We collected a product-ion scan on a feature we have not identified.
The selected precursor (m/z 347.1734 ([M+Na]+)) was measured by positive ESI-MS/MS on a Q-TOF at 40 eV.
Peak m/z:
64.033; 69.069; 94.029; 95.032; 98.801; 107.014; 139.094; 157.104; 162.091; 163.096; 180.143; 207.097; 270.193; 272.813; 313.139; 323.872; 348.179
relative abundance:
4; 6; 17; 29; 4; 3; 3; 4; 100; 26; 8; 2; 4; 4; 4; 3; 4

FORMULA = C20H24N2O2
SMILES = Cc1cc(C)cc(CCNC(=O)NC2c3ccccc3CC2O)c1
